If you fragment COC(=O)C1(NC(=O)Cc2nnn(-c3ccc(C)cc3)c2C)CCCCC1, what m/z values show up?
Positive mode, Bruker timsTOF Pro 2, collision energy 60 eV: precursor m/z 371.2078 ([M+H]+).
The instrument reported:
(79.0546 : 0.099) (C6H7+)
(81.0701 : 0.207) (C6H9+)
(91.0545 : 0.158) (C7H7+)
(98.0967 : 0.378) (C6H12N+)
(115.0544 : 0.275)
(132.0812 : 0.090)
(142.0657 : 0.152)
(143.0733 : 0.565)
(156.0811 : 0.112)
(157.0891 : 0.346)
(158.0969 : 1.000)
(214.0978 : 0.090) (C12H12N3O+)
Ion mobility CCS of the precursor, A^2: 196.8
